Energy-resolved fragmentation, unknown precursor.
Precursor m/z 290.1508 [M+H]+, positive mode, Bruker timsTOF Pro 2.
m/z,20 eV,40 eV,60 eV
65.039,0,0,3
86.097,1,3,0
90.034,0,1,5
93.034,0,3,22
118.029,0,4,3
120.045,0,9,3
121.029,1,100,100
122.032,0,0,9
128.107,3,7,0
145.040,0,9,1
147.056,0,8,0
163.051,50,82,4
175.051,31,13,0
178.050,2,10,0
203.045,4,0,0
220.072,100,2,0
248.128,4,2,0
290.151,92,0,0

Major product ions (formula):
220.072 C10H10N3O3+, 175.051 C9H7N2O2+, 163.051 C8H7N2O2+, 93.034 C6H5O+
Composition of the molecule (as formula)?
C15H19N3O3
SMILES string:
CCC(CC)NC(=O)COc1ccc(-c2nnco2)cc1
